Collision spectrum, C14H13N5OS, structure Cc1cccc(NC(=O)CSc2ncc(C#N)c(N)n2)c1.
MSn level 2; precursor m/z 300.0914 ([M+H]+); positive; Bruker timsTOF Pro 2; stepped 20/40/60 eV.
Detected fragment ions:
71.990,13|79.029,19|106.040,53|108.067,2|135.045,3|135.997,3|136.064,3|151.087,59|165.024,92|167.020,5|193.018,100|195.010,2|195.017,7
